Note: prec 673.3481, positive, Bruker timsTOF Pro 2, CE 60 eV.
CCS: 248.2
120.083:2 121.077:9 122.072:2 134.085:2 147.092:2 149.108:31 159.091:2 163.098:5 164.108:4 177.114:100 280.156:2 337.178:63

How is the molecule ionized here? [2M+H]+
What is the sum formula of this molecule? C18H20N6O
Can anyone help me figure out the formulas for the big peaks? 337.178 C18H21N6O+, 177.114 C9H13N4+, 163.098 C8H11N4+, 121.077 C7H9N2+
Key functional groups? tertiary amine; benzene ring
Structure, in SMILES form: Cc1cccc(-c2noc(CN3CCn4c(nnc4C4CC4)C3)n2)c1
Record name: 5-({3-cyclopropyl-5H,6H,7H,8H-[1,2,4]triazolo[4,3-a]pyrazin-7-yl}methyl)-3-(3-methylphenyl)-1,2,4-oxadiazole
